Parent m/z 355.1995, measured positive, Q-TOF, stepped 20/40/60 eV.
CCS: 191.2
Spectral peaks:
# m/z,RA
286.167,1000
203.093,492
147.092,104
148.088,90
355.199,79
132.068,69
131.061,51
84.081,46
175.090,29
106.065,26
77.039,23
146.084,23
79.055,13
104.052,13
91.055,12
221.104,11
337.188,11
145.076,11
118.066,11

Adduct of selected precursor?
[M+H]+
Formula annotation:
C17H22N8O
SMILES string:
Cn1nc(C)c(-c2cc(C(=O)N3CCCC3Cn3cncn3)[nH]n2)c1C
So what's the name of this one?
1',3',5'-trimethyl-5-{2-[(1H-1,2,4-triazol-1-yl)methyl]pyrrolidine-1-carbonyl}-1H,1'H-3,4'-bipyrazole
